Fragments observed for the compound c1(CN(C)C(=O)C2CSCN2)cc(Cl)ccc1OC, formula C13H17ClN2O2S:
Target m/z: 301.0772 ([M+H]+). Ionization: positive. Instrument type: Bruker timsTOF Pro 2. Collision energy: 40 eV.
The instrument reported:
Large | 125.016 [C7H6Cl+],155.027 [C8H8ClO+]
Medium | 88.022 [C3H6NS+],89.039 [C7H5+],91.054 [C7H7+],127.031 [C7H8Cl+]
Small | 99.000 [C5H4Cl+],153.022
